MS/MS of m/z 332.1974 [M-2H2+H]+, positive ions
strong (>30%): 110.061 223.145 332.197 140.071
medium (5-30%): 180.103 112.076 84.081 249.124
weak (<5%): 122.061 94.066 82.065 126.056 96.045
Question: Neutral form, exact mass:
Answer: 335.2209
Question: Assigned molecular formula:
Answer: C18H29N3O3
Question: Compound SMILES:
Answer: C1(C)OC(C)Cc2c(C(=O)NC3(CCO)CCCC3)nn(CC)c21
Question: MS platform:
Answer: Bruker timsTOF Pro 2
Question: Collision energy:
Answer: stepped 20/40/60 eV
Question: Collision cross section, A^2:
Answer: 175.3
